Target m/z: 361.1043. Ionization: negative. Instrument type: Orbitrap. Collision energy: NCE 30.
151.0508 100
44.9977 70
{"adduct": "[M+HCOO]-", "candidate_formulas": "C16H16N2O5 (+0.6 ppm), C22H14F2 (-0.8 ppm), C9H22ClN4O4P (-2.0 ppm), C11H17ClN6O3 (+3.3 ppm); 30 CHNOPSFCl formulas within 5 ppm", "formula": "C16H16N2O5", "precursor_ion": "C17H17N2O7-", "fragments": "151.0508 C7H7N2O2-; 44.9977 CHO2-", "groups": "carboxylic acid; amide; methoxy; benzene ring; pyridine", "smiles": "COc1ccc(C(=O)NCc2ccc(OC)c(C(=O)O)c2)cn1"}
